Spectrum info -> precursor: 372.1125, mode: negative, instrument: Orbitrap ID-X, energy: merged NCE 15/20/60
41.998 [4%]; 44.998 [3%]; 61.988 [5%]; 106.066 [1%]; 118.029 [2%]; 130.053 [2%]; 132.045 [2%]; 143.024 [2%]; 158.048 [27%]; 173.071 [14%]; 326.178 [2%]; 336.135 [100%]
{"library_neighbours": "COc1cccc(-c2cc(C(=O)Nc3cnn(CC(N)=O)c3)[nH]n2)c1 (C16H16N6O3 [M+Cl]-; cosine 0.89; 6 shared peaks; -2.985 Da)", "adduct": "[M+Cl]-", "neutral_mass": "337.1426", "formula": "C19H19N3O3", "smiles": "COc1cccc(-c2cc(C(=O)Nc3cc(CO)ccc3C)[nH]n2)c1"}
